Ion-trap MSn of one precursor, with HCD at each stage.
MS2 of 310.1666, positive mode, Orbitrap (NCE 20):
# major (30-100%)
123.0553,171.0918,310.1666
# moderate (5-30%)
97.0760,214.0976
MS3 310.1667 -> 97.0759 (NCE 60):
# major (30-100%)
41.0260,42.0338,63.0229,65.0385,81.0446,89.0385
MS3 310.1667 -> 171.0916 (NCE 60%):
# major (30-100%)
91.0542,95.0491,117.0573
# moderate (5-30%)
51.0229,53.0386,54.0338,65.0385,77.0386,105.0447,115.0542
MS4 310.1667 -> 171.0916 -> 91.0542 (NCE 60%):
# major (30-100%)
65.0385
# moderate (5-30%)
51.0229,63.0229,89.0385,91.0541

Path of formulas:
C17H20N5O+ -(C12H11N3O)-> C5H9N2+
C17H20N5O+ -(C6H9N3O)-> C11H11N2+
ADDUCT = [M+H]+
FORMULA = C17H19N5O
SMILES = c1(C(=O)NCCc2ccn(-c3ccccc3)n2)cc(C)nn1C
